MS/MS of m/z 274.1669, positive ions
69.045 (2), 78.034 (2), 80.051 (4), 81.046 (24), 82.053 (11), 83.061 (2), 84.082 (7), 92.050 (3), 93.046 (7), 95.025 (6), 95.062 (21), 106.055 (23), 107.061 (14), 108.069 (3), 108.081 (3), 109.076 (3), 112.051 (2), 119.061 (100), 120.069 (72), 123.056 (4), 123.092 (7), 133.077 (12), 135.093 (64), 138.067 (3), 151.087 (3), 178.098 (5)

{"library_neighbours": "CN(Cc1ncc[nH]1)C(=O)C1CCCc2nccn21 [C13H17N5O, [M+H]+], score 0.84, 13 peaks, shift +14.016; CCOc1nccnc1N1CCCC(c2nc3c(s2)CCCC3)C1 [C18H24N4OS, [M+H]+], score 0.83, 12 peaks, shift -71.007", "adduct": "[M+H]+", "candidate_formulas": "C14H19N5O (+2.4 ppm), C13H24ClN3O (-4.3 ppm), C9H19F4N5 (+7.2 ppm); 10 CHNOPSFCl formulas within 10 ppm", "formula": "C14H19N5O", "smiles": "CCOc1cc(N2CCCC(c3ncc[nH]3)C2)ncn1", "instrument": "Bruker timsTOF Pro 2", "collision_energy": "60 eV", "ccs": "163.4"}
